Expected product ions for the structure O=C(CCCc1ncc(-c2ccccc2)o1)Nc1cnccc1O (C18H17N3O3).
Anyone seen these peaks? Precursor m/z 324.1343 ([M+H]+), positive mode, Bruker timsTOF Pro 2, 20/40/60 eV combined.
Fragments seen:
BIG PEAKS, over 30% at m/z 214.087 [C13H12NO2+].
MID-SIZE PEAKS, 5 to 30% at m/z 324.135 [C18H18N3O3+], 186.092 [C12H12NO+], 158.097 [C11H12N+], 147.056 [C8H7N2O+], 129.071, 111.056 [C5H7N2O+], 105.034, 77.039 [C6H5+].
SMALL PEAKS, up to 5% at m/z 306.124 [C18H16N3O2+], 143.074 [C10H9N+], 131.086, 130.068 [C9H8N+], 128.063, 115.055, 103.055, 91.055.
CCS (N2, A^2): 178.7
